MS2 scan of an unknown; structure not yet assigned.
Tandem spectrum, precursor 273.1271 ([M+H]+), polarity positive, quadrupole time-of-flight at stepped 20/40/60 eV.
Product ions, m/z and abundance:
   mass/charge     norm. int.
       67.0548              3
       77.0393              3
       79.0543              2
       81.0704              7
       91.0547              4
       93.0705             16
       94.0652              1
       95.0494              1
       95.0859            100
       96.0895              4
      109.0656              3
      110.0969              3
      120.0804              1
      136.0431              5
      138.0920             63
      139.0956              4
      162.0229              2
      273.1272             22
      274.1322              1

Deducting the [M+H]+ adduct from the precursor gives 273.1271 - 1.0073 = 272.1198 Da.
Taking C12H20N2O3S from the 26 candidates at 10 ppm (+1.3 ppm error, RDBE 4).
With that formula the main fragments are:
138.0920 C8H12NO+, loss of C4H9NO2S
136.0431 C4H10NO2S+, loss of C8H11NO
95.0859 C7H11+, loss of C5H10N2O3S
93.0705 C7H9+, loss of C5H12N2O3S
81.0704 C6H9+, loss of C6H12N2O3S
Fragment-to-structure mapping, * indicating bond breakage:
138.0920 *C(=O)N1CC2(CCCC2)C1
136.0431 *N1CCS(=O)(=O)CC1
95.0859 *CC1(C*)CCCC1
93.0705 *CC1(C*)CCCC1
Best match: O=C(N1CCS(=O)(=O)CC1)N1CC2(CCCC2)C1 [C12H20N2O3S]
